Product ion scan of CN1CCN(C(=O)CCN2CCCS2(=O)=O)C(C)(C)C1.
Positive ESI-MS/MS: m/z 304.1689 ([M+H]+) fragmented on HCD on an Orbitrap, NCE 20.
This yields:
304.1692  999 C13H26N3O3S+
219.0800  633 C8H15N2O3S+
129.1387  96 C7H17N2+
86.0964  37 C5H12N+
98.0600  32 C5H8NO+
134.0274  29 C4H8NO2S+
